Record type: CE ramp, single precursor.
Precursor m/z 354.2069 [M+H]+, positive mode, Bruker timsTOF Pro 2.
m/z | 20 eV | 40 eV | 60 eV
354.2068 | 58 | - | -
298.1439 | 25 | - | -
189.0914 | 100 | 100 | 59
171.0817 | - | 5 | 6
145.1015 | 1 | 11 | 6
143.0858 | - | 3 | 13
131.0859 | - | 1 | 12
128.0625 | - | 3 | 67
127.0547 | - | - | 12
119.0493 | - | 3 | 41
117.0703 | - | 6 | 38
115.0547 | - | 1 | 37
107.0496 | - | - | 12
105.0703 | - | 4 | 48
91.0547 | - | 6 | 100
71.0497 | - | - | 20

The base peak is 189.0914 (C12H13O2+) when the collision energy is low and 91.0547 (C7H7+) when it is high.
Exercise: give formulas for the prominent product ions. 298.1439 C18H20NO3+, 189.0914 C12H13O2+, 145.1015 C11H13+, 143.0858 C11H11+, 131.0859 C10H11+, 128.0625 C10H8+, 127.0547 C10H7+, 119.0493 C8H7O+. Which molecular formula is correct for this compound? C22H27NO3. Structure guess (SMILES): CC(C)(C)c1ccc(O)c(NC(=O)c2cccc(C3CCCOC3)c2)c1. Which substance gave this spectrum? N-(5-tert-butyl-2-hydroxyphenyl)-3-(oxan-3-yl)benzamide.
